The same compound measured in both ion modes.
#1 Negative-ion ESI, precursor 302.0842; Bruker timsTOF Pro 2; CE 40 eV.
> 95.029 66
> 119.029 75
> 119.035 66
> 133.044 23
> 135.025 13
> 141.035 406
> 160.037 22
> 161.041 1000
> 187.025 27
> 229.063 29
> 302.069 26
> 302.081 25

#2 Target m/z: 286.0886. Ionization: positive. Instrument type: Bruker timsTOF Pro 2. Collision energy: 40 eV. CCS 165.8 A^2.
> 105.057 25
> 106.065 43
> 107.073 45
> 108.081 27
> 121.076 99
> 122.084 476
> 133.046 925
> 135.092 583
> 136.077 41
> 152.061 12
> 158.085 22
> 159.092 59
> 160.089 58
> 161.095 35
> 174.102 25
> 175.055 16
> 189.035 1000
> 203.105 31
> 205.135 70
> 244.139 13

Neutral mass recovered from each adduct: 303.0915 from 302.0842 as [M-H]-, 303.0919 from 286.0886 as [M+H-H2O]+.
formula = C16H14FNO4
fragments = from the [M+H-H2O]+ precursor, 189.035 C11H6FO2+; 133.046 C9H6F+
smiles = O=C(NCC1(C(=O)O)CC1)c1ccc(-c2ccc(F)cc2)o1
